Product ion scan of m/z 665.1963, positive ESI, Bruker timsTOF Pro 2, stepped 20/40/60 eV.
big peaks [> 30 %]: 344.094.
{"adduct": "[2M+Na]+", "neutral_mass": "321.1037", "formula": "C14H13F2N5O2"}
